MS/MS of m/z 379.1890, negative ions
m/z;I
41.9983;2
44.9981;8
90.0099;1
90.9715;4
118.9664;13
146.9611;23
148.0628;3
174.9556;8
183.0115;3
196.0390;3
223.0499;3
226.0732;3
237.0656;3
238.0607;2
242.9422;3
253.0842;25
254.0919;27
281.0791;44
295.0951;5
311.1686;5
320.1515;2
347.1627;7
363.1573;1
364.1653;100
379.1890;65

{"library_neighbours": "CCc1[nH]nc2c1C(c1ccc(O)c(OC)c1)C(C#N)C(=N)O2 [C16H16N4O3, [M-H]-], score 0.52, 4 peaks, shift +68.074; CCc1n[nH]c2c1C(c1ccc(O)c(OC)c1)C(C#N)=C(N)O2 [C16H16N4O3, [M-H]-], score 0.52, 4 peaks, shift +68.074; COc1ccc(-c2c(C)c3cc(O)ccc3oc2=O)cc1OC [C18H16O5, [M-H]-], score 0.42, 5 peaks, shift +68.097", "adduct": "[M-H]-", "formula": "C20H24N6O2", "fragments": "364.1653 C19H20N6O2-, 281.0791 C13H9N6O2-, 253.0842 C12H9N6O-", "neutral_losses": "CH3 (a methyl radical) to 364.1653", "smiles": "c1nc(Nc2ccc(OC)c(NC(=O)C3CCCCC3)c2)c2cnn(C)c2n1", "instrument": "Orbitrap ID-X, MSn scans merged into one pseudo-MS2", "collision_energy": "merged NCE 20/30/40/60"}
